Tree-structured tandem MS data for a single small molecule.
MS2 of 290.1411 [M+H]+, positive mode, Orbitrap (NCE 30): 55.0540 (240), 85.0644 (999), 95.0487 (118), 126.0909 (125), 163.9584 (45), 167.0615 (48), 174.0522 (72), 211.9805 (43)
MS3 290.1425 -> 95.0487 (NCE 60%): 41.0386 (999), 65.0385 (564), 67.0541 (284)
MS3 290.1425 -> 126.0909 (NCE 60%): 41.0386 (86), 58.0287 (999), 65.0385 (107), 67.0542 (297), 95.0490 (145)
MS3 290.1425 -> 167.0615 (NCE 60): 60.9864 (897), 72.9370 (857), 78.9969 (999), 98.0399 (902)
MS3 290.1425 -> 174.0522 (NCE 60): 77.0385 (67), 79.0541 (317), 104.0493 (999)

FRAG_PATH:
C13H24NO4S+ -(C7H17NO3S)-> C6H7O+
C13H24NO4S+ -(C6H12O3S)-> C7H12NO+
{"formula": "C13H23NO4S", "smiles": "COC1CC(N(C)C(=O)C2(S(C)(=O)=O)CCCC2)C1"}
